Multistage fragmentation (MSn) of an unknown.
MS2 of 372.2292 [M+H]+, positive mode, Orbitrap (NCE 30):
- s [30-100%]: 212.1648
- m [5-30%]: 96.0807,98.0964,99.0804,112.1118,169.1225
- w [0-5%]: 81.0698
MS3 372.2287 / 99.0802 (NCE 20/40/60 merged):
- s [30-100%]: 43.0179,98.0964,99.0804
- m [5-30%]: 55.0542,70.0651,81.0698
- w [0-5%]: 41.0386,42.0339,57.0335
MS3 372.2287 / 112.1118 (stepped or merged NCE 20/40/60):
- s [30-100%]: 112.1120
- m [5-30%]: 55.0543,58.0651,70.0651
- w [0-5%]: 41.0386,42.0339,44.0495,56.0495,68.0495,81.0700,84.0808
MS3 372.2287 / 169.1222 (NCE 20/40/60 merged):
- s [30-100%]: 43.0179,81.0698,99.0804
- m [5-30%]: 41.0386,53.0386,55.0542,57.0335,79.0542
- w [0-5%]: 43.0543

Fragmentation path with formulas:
C21H30N3O3+, minus C15H19N3O2 gives C6H11O+
C21H30N3O3+, minus C14H16N2O3 gives C7H14N+
C21H30N3O3+, minus C11H13N3O gives C10H17O2+
What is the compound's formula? C21H29N3O3. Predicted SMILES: C1CCC(COC2CCN(Cc3nnc(-c4ccc(C)cc4)o3)CC2)OC1.
